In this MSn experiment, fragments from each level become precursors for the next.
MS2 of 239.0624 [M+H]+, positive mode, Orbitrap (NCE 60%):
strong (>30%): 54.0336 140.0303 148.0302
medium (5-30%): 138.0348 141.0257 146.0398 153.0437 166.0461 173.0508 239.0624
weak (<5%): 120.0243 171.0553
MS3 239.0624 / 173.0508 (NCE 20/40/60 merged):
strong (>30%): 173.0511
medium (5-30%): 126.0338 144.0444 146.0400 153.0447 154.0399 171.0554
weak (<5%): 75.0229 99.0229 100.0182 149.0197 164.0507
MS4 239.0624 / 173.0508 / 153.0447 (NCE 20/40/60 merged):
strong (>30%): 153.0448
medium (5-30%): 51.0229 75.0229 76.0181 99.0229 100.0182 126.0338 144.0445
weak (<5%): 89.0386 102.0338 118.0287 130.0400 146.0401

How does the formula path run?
C11H9F2N2O2+, minus CH3FO2 gives C10H6FN2+, minus FH gives C10H5N2+
Q: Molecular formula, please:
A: C11H8F2N2O2
Q: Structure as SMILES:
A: Cc1cn(-c2c(F)cccc2F)nc1C(=O)O
